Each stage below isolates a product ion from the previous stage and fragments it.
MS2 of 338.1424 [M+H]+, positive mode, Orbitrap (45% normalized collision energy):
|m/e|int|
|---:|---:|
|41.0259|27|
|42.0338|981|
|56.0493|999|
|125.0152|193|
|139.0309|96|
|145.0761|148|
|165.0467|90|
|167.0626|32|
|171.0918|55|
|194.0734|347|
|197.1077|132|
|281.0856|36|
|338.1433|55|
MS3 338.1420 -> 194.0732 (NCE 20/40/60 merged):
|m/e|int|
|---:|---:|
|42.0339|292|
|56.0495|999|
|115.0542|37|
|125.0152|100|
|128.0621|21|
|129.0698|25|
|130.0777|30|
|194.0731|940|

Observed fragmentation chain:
C20H21ClN3+ -(C9H8N2)-> C11H13ClN+
Which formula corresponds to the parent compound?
C20H20ClN3
What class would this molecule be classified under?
Diphenylmethanes
Annotation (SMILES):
Clc1ccc(C2(c3ccc(-c4cn[nH]c4)cc3)CCNCC2)cc1
